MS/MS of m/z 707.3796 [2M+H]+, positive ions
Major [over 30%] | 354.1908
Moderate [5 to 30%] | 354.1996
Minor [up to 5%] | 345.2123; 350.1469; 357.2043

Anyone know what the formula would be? C19H23N5O2
Instrument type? Bruker timsTOF Pro 2
Energy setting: 20 eV
Collision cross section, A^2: 273.5
